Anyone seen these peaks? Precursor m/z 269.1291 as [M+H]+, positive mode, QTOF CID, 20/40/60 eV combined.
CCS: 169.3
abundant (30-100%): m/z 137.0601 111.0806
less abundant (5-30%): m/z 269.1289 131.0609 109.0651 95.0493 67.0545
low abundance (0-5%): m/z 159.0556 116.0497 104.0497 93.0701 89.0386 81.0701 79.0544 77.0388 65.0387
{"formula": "C16H16N2O2", "groups": "amide, nitrile, benzene ring, furan", "smiles": "Cc1oc(C)c(C(=O)Nc2ccc(CC#N)cc2)c1C"}
